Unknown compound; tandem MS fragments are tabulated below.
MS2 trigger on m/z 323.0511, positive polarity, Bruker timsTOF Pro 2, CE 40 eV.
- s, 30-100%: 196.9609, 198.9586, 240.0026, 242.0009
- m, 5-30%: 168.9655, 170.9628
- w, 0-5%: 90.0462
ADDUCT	[M+H]+
NEUTRAL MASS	322.0429
PRECURSOR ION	C13H16BrN4O+
FRAGMENTS	240.0026 C10H11BrNO+, 196.9609 C8H6BrO+, 168.9655 C7H6Br+
FORMULA	C13H15BrN4O
RDBE	8
GROUPS	amide, benzene ring, aryl bromide
SMILES	c1(C)nncn1CCNC(=O)c1cc(C)cc(Br)c1
NAME	3-bromo-5-methyl-N-[2-(3-methyl-4H-1,2,4-triazol-4-yl)ethyl]benzamide
